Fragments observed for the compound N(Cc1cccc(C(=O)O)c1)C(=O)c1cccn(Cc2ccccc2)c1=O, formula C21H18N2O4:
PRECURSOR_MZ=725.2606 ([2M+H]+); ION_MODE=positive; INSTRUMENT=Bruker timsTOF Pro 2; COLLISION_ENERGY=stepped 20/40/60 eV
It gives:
91.055	8	C7H7+
135.045	4	C8H7O2+
212.071	48	C13H10NO2+
345.124	22	C21H17N2O3+
363.135	100	C21H19N2O4+
Collision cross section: 250.2
